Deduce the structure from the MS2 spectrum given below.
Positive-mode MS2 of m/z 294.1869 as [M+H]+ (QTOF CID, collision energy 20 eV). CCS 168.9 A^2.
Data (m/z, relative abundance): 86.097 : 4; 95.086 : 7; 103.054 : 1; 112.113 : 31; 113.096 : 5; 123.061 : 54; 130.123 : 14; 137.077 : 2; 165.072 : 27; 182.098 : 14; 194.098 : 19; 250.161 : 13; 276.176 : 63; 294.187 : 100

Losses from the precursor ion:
H2O (water) to 276.176
MolecularFormula:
C17H24FNO2
Canonical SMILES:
CC1CC(CNC(=O)CC(C)c2ccc(F)cc2)C(C)O1
